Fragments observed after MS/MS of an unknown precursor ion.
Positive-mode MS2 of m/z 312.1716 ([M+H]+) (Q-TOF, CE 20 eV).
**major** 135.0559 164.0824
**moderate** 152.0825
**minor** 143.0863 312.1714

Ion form [M+H]+; neutral M computed as 312.1716 - 1.0073 = 311.1643.
Formula: C18H21N3O2, +3.0 ppm, RDBE 10 (one of 26 candidates at 10 ppm).
With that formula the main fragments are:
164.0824 C8H10N3O+, loss of C10H12O
152.0825 C7H10N3O+, loss of C11H12O
143.0863 C11H11+, loss of C7H11N3O2
135.0559 C7H7N2O+, loss of C11H15NO
Matched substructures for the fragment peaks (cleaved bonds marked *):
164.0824 *CNC(=O)c1n[nH]c2c1CCC2
152.0825 *NC(=O)c1n[nH]c2c1CCC2
135.0559 *C(=O)c1n[nH]c2c1CCC2
In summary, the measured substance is O=C(NCC1CCOC1c1ccccc1)c1n[nH]c2c1CCC2, of composition C18H21N3O2.
The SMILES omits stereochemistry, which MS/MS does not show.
